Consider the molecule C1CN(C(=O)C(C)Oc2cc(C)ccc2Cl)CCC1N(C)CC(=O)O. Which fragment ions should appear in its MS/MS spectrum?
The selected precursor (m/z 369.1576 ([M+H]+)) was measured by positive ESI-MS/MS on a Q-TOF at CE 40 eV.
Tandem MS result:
83.074,5 84.081,29 105.070,11 110.098,4 125.016,6 128.073,3 133.066,2 134.073,6 138.092,2 139.100,4 141.047,12 169.042,100
